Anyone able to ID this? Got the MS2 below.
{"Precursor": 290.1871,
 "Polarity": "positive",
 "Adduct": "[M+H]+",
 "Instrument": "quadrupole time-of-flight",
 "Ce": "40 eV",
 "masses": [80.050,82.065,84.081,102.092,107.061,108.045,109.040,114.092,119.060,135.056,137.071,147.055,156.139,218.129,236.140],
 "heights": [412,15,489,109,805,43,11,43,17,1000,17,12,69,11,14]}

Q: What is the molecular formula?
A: C16H23N3O2
Q: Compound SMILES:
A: O=C(c1c[nH]nc1C1CC1)N1CCCC(OCC2CC2)C1
